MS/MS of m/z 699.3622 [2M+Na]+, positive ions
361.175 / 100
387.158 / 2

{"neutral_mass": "338.1855", "formula": "C18H22N6O", "instrument": "Bruker timsTOF Pro 2", "collision_energy": "stepped 20/40/60 eV", "ccs": "246.7"}
